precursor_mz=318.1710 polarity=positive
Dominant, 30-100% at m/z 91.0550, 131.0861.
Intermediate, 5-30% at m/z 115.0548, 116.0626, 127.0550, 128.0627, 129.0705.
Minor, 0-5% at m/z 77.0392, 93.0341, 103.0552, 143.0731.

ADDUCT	[M+H]+
FORMULA	C18H23NO4
RDBE	8
SMILES	CN(CC1CCc2ccccc21)C(=O)C1=CC(O)C(O)C(O)C1
INSTRUMENT	Bruker timsTOF Pro 2
COLLISION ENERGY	60 eV
CCS	170.2
